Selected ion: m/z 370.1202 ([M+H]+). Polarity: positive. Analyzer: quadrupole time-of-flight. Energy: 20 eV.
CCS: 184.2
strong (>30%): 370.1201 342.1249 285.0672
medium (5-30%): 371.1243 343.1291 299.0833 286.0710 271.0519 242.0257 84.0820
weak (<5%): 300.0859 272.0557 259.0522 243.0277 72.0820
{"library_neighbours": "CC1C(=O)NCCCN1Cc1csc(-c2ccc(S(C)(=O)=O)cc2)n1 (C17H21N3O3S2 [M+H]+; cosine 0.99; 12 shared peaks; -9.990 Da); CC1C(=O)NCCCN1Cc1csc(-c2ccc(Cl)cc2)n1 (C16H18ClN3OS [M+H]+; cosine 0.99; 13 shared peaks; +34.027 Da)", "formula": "C17H18F3N3OS", "precursor_ion": "C17H19F3N3OS+", "fragments": "342.1249 C16H19F3N3S+, 299.0833 C14H14F3N2S+, 285.0672 C13H12F3N2S+", "smiles": "CC1C(=O)NCCCN1Cc1csc(-c2ccc(C(F)(F)F)cc2)n1"}
